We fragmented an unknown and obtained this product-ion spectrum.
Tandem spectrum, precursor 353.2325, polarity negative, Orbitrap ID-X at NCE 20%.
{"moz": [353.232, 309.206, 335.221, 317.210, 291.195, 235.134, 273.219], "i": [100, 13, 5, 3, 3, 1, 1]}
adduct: [M-H]-
neutral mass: 354.2406
fragments: 335.221 C20H31O4-; 317.210 C20H29O3-; 309.206 C18H29O4-
formula: C20H34O5
class: Lipids and lipid-like molecules > Fatty Acyls > Eicosanoids
smiles: CCCCCC(O)C=CC1C(O)CC(O)C1CC=CCCCC(=O)O
name: (Z)-7-[(1R,3R,5S)-3,5-dihydroxy-2-[(E,3S)-3-hydroxyoct-1-enyl]cyclopentyl]hept-5-enoic acid
reported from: Larix sibirica, Homo sapiens and others
